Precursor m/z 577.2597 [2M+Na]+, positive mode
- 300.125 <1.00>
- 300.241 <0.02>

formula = C12H23NO4S
instrument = Bruker timsTOF Pro 2
collision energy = 40 eV
ccs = 237.7
